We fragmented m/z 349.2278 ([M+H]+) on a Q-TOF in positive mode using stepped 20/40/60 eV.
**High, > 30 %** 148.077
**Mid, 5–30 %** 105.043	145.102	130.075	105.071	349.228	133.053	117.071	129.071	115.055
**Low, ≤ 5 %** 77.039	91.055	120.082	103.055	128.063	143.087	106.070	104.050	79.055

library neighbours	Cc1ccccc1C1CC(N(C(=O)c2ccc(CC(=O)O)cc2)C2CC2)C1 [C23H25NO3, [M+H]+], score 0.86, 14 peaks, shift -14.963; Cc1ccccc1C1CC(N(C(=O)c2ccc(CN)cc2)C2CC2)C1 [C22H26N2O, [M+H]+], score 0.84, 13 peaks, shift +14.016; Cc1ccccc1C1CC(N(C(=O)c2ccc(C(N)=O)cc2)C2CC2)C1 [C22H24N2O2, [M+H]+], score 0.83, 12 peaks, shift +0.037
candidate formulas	C23H28N2O (+1.0 ppm), C15H29F5N2O (+1.5 ppm), C15H32N4O3S (+2.9 ppm), C21H33O2P (-3.7 ppm), C17H33ClN2O3 (+7.3 ppm); 20 CHNOPSFCl formulas within 10 ppm
formula	C23H28N2O
fragments	148.077 C9H10NO+, 145.102 C11H13+, 133.053 C8H7NO+, 117.071 C9H9+, 105.071 C8H9+
smiles	Cc1ccccc1C1CC(N(C(=O)c2ccc(C(C)N)cc2)C2CC2)C1
